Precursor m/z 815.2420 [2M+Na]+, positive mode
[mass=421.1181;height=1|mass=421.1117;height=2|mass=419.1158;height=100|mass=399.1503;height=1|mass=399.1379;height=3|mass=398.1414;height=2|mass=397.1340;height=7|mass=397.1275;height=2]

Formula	C17H21FN4O4S
Instrument	Bruker timsTOF Pro 2
Collision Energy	20 eV
Ccs	260.0
